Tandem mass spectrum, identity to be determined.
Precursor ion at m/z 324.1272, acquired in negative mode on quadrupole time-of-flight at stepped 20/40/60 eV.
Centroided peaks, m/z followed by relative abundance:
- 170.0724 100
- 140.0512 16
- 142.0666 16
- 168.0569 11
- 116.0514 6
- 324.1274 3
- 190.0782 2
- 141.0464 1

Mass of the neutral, [M-H]- basis: 324.1272 + 1.0073 = 325.1345 Da
Mass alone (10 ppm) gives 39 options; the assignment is C17H16FN5O, error +1.8 ppm, RDBE 12.
Fragment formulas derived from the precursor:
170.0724 C10H8N3-, loss of C7H7FN2O
168.0569 C10H6N3-, loss of C7H9FN2O
142.0666 C10H8N-, loss of C7H7FN4O
Likely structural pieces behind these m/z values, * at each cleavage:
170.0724 *Nc1ccnn1Cc1ccccc1*
168.0569 *Nc1ccnn1Cc1ccccc1*
Result: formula C17H16FN5O, SMILES n1cccc(CNC(=O)Nc2ccnn2Cc2ccccc2F)c1
